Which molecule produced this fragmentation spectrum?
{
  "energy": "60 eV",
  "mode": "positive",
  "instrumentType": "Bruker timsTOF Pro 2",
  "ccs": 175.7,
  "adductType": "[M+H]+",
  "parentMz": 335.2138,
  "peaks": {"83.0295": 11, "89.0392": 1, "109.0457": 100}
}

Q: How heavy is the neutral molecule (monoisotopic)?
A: 334.2057
Q: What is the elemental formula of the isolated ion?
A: C19H28FN2O2+
Q: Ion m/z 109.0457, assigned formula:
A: C7H6F+
Q: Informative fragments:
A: 109.0457 = fluorobenzyl
Q: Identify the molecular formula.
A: C19H27FN2O2
Q: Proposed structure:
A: CC(NC(=O)N(Cc1ccccc1F)C1CCC1)C1CCOCC1
Q: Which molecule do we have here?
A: 3-cyclobutyl-3-[(2-fluorophenyl)methyl]-1-[1-(oxan-4-yl)ethyl]urea
